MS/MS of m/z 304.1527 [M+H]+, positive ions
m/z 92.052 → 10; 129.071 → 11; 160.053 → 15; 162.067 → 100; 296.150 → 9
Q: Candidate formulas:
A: C18H22FNS (-0.9 ppm), C15H20F3NO2 (+2.7 ppm), C13H17N7O2 (+3.5 ppm), C9H23ClFN5O3 (-6.3 ppm), C10H21N7O2S (-7.7 ppm); 25 CHNOPSFCl formulas within 10 ppm
Q: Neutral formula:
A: C13H17N7O2
Q: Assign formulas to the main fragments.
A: 162.067 C8H8N3O+, 160.053 C8H6N3O+
Q: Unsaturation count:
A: 9
Q: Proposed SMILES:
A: CC(NC(=O)Nc1ccc(C2CC2)nn1)c1n[nH]c(=O)n1C
Q: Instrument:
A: Bruker timsTOF Pro 2
Q: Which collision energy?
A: 20/40/60 eV combined
Q: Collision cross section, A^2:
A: 170.9
